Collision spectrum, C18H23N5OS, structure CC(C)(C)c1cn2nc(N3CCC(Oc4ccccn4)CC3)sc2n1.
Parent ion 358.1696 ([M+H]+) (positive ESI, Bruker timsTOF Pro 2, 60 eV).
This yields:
71.9916 = 4
78.0345 = 4
80.0505 = 3
82.0662 = 3
87.0273 = 5
88.0227 = 4
96.0450 = 6
99.0015 = 4
109.0769 = 6
113.0301 = 4
114.0377 = 6
115.0330 = 69
128.0537 = 3
140.0410 = 16
153.0236 = 38
155.0645 = 17
194.0626 = 8
207.0709 = 4
209.0862 = 100
263.1328 = 4
Ion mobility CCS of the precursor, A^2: 195.3
